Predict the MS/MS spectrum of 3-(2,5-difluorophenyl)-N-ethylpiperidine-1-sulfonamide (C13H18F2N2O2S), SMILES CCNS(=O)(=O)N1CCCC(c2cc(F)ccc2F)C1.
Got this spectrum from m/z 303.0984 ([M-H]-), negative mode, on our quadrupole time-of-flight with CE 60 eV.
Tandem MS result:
- Intense: 78.973 [HNO2S-] / 147.062 [C10H8F-]
- Moderate: 94.991 [H3N2O2S-] / 113.021 [C6H3F2-] / 125.039 [C2H9N2O2S-] / 125.041 / 145.049 / 147.067
Ion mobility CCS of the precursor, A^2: 166.7
